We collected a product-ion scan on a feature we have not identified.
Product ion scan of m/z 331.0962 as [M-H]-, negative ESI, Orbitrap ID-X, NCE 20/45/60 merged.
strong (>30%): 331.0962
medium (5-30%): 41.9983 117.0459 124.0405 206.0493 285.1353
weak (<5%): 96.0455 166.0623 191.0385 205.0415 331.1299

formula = C16H17ClN4O2
smiles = c1cc(-n2cc(C)c(NC(=O)C3CCNC(=O)C3)n2)ccc1Cl
